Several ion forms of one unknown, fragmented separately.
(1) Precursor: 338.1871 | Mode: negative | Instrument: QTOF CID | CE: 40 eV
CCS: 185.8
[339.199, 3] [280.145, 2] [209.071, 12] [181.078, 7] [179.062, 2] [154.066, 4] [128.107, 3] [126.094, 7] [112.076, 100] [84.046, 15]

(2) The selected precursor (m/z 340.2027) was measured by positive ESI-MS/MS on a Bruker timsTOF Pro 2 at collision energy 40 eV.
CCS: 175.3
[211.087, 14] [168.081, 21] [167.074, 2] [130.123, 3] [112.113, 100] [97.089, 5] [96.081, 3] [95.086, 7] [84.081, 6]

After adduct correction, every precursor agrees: 339.1944 from 338.1871 as [M-H]-, 339.1954 from 340.2027 as [M+H]+.
FORMULA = C20H25N3O2
FRAGMENTS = from the [M-H]- precursor, 209.071 C13H9N2O-; 181.078 C12H9N2-; 126.094 C7H12NO-; 112.076 C6H10NO-; 84.046 C4H6NO-
SMILES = c1cccnc1-c1cccc(CNC(=O)N2CCCC2C(C)(C)O)c1
